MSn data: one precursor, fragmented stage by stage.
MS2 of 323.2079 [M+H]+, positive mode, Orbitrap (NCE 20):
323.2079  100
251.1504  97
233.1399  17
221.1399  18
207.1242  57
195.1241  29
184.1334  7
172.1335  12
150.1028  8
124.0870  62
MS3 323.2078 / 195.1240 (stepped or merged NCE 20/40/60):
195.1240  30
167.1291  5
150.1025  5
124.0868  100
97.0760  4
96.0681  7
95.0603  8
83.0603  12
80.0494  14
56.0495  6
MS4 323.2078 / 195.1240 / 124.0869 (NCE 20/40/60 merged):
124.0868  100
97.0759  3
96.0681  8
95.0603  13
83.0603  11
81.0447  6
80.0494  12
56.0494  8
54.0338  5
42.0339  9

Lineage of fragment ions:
C16H27N4O3+, minus C7H12O2 gives C9H15N4O+, minus C3H5NO gives C6H10N3+
Formula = C16H26N4O3
Smiles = Cc1cc(N2CCC(N3CC(CO)OC(C)(C)C3)C2=O)n(C)n1
